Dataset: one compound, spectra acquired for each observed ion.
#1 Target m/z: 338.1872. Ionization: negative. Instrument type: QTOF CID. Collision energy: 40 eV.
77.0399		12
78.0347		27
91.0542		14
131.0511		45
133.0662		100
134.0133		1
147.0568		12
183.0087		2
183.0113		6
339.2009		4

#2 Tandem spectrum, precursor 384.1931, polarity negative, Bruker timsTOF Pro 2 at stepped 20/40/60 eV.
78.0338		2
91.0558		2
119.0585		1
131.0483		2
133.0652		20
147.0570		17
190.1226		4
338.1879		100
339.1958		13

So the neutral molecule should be 339.1945 from 338.1872 as [M-H]-; 339.1949 from 384.1931 as [M+HCOO]-.
- Chemical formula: C20H25N3O2
- Which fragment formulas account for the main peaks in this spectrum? from the [M-H]- precursor, 133.0662 C9H9O-, 131.0511 C9H7O-, 91.0542 C7H7-, 78.0347 C5H4N-, 77.0399 C6H5-
- Putative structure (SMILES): CC(NC(=O)N1CCOC(CCc2ccccc2)C1)c1ccncc1
